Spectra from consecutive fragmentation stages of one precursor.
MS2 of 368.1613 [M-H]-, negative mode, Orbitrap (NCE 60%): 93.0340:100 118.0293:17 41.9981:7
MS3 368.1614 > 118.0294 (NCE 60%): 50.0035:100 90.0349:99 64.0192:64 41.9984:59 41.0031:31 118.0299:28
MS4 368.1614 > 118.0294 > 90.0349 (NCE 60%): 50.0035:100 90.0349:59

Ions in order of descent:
C20H22N3O4- -(C13H18N2O3)-> C7H4NO- -(CO)-> C6H4N-
Formula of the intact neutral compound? C20H23N3O4. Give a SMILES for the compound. N#CC1(CCCN2C(=O)NC3(CCOc4ccccc43)C2=O)CCOCC1.
